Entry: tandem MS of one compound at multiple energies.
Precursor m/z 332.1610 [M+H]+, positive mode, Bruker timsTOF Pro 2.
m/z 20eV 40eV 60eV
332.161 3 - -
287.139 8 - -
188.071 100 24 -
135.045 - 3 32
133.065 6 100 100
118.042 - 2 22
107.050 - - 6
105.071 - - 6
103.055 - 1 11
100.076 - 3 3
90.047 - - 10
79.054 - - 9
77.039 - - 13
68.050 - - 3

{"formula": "C17H21N3O4", "smiles": "COc1ccc(-c2cnc(CN3CC(OC)CC3C(N)=O)o2)cc1"}
